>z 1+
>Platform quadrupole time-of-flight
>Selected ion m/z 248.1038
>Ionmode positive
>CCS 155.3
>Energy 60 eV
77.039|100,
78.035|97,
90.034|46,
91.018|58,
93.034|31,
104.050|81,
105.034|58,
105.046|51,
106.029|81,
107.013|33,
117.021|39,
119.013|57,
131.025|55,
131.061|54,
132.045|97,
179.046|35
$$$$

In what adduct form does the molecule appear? [M+H]+. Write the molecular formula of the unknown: C12H13N3O3. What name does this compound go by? 2-(piperazin-1-yl)-1,3-benzoxazole-7-carboxylic acid. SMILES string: O=C(O)c1cccc2nc(N3CCNCC3)oc12.
